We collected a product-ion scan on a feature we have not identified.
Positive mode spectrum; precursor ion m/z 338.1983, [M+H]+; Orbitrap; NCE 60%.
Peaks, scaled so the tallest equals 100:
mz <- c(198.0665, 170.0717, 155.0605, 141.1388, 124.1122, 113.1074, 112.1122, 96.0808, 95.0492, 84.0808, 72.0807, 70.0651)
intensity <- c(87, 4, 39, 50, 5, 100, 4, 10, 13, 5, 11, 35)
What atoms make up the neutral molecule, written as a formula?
C19H23N5O
Canonical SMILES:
O=C(Nc1ccc(-c2ccccc2)nn1)N1CCC(N2CCCC2)C1
